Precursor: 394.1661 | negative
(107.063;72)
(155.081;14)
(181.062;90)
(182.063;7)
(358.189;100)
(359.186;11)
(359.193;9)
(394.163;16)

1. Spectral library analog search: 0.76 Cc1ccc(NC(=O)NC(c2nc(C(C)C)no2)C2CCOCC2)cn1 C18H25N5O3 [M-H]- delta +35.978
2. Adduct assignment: [M+Cl]-
3. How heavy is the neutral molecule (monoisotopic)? 359.1957
4. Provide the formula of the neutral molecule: C18H25N5O3
5. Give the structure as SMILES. Cc1cnccc1NC(=O)NC(c1nc(C(C)C)no1)C1CCOCC1
6. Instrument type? Bruker timsTOF Pro 2
7. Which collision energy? stepped 20/40/60 eV
8. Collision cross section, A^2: 201.0
